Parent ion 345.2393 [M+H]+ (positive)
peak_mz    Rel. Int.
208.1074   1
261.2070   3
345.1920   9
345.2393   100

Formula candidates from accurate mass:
C18H36N2S2 (+0.1 ppm), C18H28N6O (-1.3 ppm), C20H31F3O (-2.0 ppm), C20H37ClS (+4.6 ppm); 9 CHNOPSFCl formulas within 5 ppm
Molecular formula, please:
C18H28N6O
Name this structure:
2-tert-butyl-4-ethyl-6-{4-[(5-methyl-1,3,4-oxadiazol-2-yl)methyl]piperazin-1-yl}pyrimidine
Structure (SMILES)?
CCc1cc(N2CCN(Cc3nnc(C)o3)CC2)nc(C(C)(C)C)n1
MS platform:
Orbitrap ID-X
Collision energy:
20% (normalized)
